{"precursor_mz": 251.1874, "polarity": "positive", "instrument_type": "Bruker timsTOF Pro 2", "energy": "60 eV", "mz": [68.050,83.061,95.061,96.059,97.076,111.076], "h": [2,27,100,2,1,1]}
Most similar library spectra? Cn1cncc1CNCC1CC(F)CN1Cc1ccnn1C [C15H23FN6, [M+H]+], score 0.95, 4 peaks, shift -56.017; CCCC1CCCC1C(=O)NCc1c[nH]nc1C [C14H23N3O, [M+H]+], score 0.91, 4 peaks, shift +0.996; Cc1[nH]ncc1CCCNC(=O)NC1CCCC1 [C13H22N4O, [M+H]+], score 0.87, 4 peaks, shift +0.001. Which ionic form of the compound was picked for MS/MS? [M+H]+. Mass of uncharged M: 250.1794. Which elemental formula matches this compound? C13H22N4O. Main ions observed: 95.061 C5H7N2+, 83.061 C4H7N2+. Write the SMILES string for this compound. CN(Cc1cnn(C)c1)C(=O)NC1CCCCC1.
